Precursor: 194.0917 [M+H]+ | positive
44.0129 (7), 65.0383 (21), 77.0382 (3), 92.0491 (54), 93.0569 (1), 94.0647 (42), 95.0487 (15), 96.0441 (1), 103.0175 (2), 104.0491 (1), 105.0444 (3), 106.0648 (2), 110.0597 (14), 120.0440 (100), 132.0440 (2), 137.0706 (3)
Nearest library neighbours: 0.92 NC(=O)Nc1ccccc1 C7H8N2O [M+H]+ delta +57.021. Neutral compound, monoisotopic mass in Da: 193.0851. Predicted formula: C9H11N3O2. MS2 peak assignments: 137.0706 C7H9N2O+; 120.0440 C7H6NO+; 94.0647 C6H8N+; 92.0491 C6H6N+; 44.0129 CH2NO+. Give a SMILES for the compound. NCC(=O)Nc1ccc(C(N)=O)cc1. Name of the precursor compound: 4-(2-aminoacetamido)benzamide. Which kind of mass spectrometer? Orbitrap ID-X. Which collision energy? NCE 60.
